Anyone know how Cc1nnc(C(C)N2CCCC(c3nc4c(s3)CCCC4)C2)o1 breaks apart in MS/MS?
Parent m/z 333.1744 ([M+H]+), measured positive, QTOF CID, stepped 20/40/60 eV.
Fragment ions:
tall, >30%: 249.1433
medium, 5-30%: 96.0812 110.0969 166.0688 333.1748
short, <5%: 152.0533 192.0846 206.1001
Collision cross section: 176.7
